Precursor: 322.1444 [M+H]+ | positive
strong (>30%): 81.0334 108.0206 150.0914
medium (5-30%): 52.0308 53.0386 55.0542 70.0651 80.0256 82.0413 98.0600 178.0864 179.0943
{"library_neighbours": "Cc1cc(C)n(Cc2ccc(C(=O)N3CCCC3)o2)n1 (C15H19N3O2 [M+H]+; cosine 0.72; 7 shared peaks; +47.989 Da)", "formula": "C20H19NO3", "fragments": "150.0914 C9H12NO+; 108.0206 C6H4O2+; 81.0334 C5H5O+", "diagnostic_ions": "70.0651 = pyrrolinium (proline/pyrrolidine immonium)", "smiles": "O=C(c1ccc(COc2cccc3ccccc23)o1)N1CCCC1", "instrument": "Orbitrap ID-X", "collision_energy": "60% (normalized)"}
